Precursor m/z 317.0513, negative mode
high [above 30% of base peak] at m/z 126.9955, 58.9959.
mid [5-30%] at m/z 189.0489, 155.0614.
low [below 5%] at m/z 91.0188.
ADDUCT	[M-H]-
CANDIDATE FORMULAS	C15H15N2O2PS (-1.9 ppm), C9H12ClFN8S (+2.4 ppm), C16H15ClN2OS (-2.5 ppm); 39 CHNOPSFCl formulas within 5 ppm
FORMULA	C16H15ClN2OS
PRECURSOR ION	C16H14ClN2OS-
FRAGMENTS	189.0489 C10H9N2S-; 126.9955 C6H4ClO-; 58.9959 C2H3S-
SMILES	Clc1ccc(OCCSCc2nc3ccccc3[nH]2)cc1
INSTRUMENT	Orbitrap ID-X, MSn scans merged into one pseudo-MS2
COLLISION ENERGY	stepped or merged NCE 15/20/40/60
